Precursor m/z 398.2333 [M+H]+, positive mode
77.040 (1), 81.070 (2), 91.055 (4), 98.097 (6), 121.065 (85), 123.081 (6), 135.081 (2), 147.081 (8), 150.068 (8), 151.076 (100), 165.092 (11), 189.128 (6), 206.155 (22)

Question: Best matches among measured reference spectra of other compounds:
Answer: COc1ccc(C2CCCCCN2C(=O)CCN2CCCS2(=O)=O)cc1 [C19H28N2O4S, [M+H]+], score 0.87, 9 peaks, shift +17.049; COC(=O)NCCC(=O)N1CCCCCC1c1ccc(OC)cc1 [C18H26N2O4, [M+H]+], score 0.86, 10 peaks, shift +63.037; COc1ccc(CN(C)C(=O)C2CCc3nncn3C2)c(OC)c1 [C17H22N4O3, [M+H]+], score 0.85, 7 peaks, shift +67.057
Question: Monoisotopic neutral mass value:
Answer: 397.2253
Question: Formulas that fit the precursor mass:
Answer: C24H31NO4 (+1.8 ppm), C22H36FNS2 (-3.3 ppm), C24H32ClN3 (-6.2 ppm); 47 CHNOPSFCl formulas within 10 ppm
Question: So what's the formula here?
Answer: C24H31NO4
Question: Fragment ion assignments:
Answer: 206.155 C13H20NO+; 165.092 C10H13O2+; 151.076 C9H11O2+; 150.068 C9H10O2+; 121.065 C8H9O+
Question: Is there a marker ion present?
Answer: 91.055 = benzyl/tropylium
Question: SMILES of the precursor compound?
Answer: COc1ccc(C2CCCCCN2C(=O)CCc2cc(OC)ccc2OC)cc1
Question: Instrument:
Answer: Bruker timsTOF Pro 2
Question: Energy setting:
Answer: 40 eV
Question: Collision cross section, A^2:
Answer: 196.0
